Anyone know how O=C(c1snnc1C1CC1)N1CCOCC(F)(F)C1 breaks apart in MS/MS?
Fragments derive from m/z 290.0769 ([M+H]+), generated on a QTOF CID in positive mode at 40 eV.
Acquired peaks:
120.025	100
97.011	41
134.042	18
136.002	12
74.003	11
164.052	8
102.035	5
122.042	4
68.979	4
90.035	4
99.026	3
CCS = 156.9
